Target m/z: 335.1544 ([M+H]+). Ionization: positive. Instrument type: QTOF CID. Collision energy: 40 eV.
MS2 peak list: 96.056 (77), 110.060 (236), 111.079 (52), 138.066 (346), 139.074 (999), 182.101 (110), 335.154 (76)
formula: C16H22N4O2S
smiles: CCCC1CCc2c(sc(=O)n2Cc2nnc3n2CCOC3)C1
